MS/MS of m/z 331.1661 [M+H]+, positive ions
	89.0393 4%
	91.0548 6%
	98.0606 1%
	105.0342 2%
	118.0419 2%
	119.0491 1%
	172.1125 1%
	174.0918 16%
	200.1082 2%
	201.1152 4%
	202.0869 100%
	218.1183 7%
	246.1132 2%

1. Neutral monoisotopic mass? 330.1580
2. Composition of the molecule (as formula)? C18H22N2O4
3. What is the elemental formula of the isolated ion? C18H23N2O4+
4. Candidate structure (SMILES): CC1(C(=O)O)CCN(C(=O)c2ccc(CN3CCCC3=O)cc2)C1
5. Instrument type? Bruker timsTOF Pro 2
6. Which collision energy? 40 eV
7. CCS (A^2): 184.4
